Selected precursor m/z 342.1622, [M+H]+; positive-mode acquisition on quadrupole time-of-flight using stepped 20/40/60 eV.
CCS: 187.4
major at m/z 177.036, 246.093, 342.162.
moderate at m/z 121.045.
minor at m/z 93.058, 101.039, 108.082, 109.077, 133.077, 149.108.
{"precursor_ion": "C19H21FN3O2+", "formula": "C19H20FN3O2", "smiles": "Cc1ccc(F)c2oc(C(=O)N3CCCC3c3c(C)n[nH]c3C)cc12"}
